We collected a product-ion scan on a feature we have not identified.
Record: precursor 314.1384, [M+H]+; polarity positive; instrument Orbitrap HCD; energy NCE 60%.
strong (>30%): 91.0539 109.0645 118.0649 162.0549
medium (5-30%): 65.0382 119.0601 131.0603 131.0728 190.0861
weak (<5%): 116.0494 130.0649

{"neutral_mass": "313.1314", "precursor_ion": "C18H20NO4+", "formula": "C18H19NO4", "rdbe": "10", "smiles": "COc1ccccc1OCCCn1c(=O)oc2ccc(C)cc21"}
